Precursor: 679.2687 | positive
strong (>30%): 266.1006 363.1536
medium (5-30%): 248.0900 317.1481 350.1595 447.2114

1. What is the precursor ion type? [M+Na]+
2. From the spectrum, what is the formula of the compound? C30H44N2O14
3. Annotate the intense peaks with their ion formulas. 447.2114 C23H31N2O7+; 363.1536 C16H24N2NaO6+; 350.1595 C18H24NO6+; 317.1481 C15H22N2NaO4+; 266.1006 C11H17NNaO5+; 248.0900 C11H15NNaO4+
4. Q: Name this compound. amyloid P-IN-1
5. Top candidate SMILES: O=C(OCOC(=O)C1CCCN1C(=O)CCCCC(=O)N1CCCC1C(=O)OCOC(=O)OC1CCOCC1)OC1CCOCC1
6. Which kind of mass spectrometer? Orbitrap ID-X
7. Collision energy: 45% (normalized)
